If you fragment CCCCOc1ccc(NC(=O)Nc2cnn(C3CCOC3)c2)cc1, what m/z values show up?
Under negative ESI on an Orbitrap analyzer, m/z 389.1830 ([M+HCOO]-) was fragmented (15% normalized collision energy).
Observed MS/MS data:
| m/z | rel. int. | ion |
|---|---|---|
| 44.998 | 32 |  |
| 107.037 | 7 |  |
| 108.019 | 16 | C4H2N3O- |
| 152.082 | 22 | C7H10N3O- |
| 164.107 | 19 |  |
| 178.061 | 10 | C8H8N3O2- |
| 196.071 | 5 |  |
| 343.175 | 100 | C18H23N4O3- |
